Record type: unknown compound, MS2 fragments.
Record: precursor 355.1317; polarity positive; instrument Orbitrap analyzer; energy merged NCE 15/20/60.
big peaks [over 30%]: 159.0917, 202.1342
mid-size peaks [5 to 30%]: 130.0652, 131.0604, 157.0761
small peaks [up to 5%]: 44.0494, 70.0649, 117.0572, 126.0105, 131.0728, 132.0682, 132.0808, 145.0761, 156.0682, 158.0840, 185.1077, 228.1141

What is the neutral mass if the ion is [M+H]+? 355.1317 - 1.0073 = 354.1244 Da.
44 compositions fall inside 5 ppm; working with C19H19ClN4O (-0.9 ppm; RDBE 12).
Consistent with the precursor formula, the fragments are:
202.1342 C12H16N3+, loss of C7H4ClNO
159.0917 C10H11N2+, loss of C9H9ClN2O
157.0761 C10H9N2+, loss of C9H11ClN2O
131.0604 C8H7N2+, loss of C11H13ClN2O
130.0652 C9H8N+, loss of C10H12ClN3O
Each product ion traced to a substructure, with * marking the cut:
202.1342 *N1CCN(c2cccc3[nH]ccc23)CC1
131.0604 *N(*)c1cccc2[nH]ccc12
Our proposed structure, O=C(Nc1ccc(Cl)cc1)N1CCN(c2cccc3[nH]ccc23)CC1, matches the formula C19H19ClN4O.
